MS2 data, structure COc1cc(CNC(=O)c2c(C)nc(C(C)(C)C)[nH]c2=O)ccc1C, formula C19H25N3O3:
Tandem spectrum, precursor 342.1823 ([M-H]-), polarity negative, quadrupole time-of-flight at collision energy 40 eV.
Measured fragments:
m/z,Intensity
165.103,1000
164.095,892
342.184,881
208.110,470
327.160,320
136.100,225
192.090,182
191.083,139
134.061,100
309.149,96
123.056,51
193.098,48
324.172,37
109.041,36
149.072,29
122.049,27
CCS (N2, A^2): 192.8
